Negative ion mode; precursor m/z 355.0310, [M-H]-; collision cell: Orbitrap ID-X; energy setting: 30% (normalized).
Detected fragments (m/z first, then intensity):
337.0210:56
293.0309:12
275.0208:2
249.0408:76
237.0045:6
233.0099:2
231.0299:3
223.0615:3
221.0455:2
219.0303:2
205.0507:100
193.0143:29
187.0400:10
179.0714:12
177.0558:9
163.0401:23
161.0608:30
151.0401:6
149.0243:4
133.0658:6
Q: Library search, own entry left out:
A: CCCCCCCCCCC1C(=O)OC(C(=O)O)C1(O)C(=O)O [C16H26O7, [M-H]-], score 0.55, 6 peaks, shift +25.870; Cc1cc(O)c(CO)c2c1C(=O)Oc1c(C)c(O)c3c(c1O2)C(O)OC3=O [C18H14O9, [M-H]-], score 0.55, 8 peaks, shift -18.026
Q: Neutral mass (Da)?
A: 356.0380
Q: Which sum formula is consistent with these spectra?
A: C14H12O11
Q: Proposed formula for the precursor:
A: C14H11O11-
Q: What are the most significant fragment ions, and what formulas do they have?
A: 337.0210 C14H9O10-; 293.0309 C13H9O8-; 249.0408 C12H9O6-; 237.0045 C10H5O7-; 193.0143 C9H5O5-; 163.0401 C9H7O3-; 151.0401 C8H7O3-; 149.0243 C8H5O3-
Q: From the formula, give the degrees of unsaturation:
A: 9
Q: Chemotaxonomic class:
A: Benzenoids / Benzene and substituted derivatives
Q: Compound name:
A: (2R)-2-[(3S)-3-carboxy-5,6,7-trihydroxy-1-oxo-3,4-dihydro-1H-2-benzopyran-4-yl]butanedioic acid
Q: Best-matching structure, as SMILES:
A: O=C(O)CC(C(=O)O)C1c2c(cc(O)c(O)c2O)C(=O)OC1C(=O)O
